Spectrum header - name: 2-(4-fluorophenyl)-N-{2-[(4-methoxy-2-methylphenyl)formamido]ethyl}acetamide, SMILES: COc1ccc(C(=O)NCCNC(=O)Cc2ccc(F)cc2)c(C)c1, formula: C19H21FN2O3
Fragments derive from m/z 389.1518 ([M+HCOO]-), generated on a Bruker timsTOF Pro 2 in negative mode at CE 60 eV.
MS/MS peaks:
strong (>30%): 106.042 [C7H6O-] 109.047 [C7H6F-] 121.065 [C8H9O-] 121.069 135.025 [C8H4FO-] 162.057
medium (5-30%): 107.050 [C7H7O-] 135.022 162.069 [C10H10O2-] 208.112 208.117
Collision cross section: 193.4
